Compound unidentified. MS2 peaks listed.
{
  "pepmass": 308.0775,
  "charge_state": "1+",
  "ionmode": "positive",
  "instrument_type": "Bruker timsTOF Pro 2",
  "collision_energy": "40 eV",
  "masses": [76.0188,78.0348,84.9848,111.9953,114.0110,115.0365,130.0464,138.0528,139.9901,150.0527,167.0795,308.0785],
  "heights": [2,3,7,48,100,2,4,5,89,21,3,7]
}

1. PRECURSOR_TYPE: [M+H]+
2. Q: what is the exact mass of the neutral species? 307.0699
3. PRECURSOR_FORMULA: C12H14ClF3N3O+
4. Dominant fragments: 150.0527 C6H7F3N+; 139.9901 C6H3ClNO+; 138.0528 C5H7F3N+; 130.0464 C6H6F2N+; 114.0110 C5H5ClN+; 111.9953 C5H3ClN+
5. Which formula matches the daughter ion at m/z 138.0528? C5H7F3N+
6. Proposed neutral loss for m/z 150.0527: C6H7ClN2O
7. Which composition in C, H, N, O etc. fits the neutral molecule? C12H13ClF3N3O
8. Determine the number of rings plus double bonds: 6
9. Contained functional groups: amide; primary amine; pyridine; piperidine; trifluoromethyl; aryl chloride
10. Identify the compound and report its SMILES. NC1CCC(C(F)(F)F)N(C(=O)c2ccncc2Cl)C1
11. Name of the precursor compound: 1-(3-chloropyridine-4-carbonyl)-6-(trifluoromethyl)piperidin-3-amine
